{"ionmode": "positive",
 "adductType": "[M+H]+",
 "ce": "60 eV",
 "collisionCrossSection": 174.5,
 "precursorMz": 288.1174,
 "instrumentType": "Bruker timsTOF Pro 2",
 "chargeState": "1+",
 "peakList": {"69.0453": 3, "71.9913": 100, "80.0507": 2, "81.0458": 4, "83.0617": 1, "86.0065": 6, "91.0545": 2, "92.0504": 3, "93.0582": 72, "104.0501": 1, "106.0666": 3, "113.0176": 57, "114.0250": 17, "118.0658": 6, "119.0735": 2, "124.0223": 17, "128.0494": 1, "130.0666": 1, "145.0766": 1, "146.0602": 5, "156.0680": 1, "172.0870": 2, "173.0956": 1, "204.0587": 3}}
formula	C15H17N3OS
smiles	Cn1ccnc1Sc1ccc(NC(=O)C2CCC2)cc1
